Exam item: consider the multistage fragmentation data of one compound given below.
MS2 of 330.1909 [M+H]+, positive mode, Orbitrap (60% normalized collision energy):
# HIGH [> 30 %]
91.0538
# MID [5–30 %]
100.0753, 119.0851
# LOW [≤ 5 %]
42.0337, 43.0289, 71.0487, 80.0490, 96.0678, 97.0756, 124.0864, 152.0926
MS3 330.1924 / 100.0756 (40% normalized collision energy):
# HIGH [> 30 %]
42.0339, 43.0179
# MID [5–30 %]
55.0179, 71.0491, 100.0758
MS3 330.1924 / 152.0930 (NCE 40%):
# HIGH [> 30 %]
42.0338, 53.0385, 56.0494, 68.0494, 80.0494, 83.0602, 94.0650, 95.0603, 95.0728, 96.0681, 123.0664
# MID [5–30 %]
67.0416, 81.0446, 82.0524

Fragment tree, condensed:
C17H24N5O2+, minus C12H14N4O gives C5H10NO+
C17H24N5O2+, minus C11H14O2 gives C6H10N5+
- Neutral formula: C17H23N5O2
- Which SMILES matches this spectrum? O=C(CC(CC)c1ccccc1)N1CCC(O)(c2nn[nH]n2)CC1
